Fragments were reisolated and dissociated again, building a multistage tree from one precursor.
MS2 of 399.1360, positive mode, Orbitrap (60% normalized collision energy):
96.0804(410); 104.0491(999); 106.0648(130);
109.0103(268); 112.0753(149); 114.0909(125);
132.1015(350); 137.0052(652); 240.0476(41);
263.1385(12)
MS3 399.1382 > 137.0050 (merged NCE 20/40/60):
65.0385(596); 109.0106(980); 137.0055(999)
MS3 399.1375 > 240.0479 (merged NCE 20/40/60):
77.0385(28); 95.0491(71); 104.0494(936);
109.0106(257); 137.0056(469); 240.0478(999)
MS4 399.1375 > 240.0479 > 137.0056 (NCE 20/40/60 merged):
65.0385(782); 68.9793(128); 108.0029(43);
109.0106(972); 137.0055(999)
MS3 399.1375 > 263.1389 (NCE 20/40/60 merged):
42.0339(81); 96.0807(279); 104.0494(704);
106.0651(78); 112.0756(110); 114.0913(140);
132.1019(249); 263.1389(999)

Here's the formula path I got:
C21H23N2O4S+ -(C7H13NO3)-> C14H10NOS+
1. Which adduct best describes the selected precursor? [M+H]+
2. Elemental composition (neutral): C21H22N2O4S
3. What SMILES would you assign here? O=C(C(c1ccccc1)n1sc2ccccc2c1=O)N1CC(CO)C(CO)C1
